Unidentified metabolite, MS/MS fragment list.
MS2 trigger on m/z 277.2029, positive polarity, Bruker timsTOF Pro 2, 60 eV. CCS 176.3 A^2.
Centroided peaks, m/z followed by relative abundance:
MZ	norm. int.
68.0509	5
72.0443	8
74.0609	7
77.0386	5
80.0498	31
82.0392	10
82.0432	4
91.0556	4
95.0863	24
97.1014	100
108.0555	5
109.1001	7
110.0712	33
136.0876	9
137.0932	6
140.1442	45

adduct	[M+H]+
fragments	140.1442 C9H18N+, 110.0712 C5H8N3+, 97.1014 C7H13+, 95.0863 C7H11+, 80.0498 C5H6N+
formula	C15H24N4O
rdbe	6
smiles	CC(C(=O)NCC1CCCCC1)n1cc(C2CC2)nn1
